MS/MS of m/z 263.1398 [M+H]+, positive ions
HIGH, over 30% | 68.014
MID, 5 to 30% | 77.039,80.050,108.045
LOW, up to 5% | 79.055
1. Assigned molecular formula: C14H18N2O3
2. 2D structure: O=C(c1conc1C1CC1)N1CC(C2CCOC2)C1
3. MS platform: Bruker timsTOF Pro 2
4. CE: 60 eV
5. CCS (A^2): 161.7
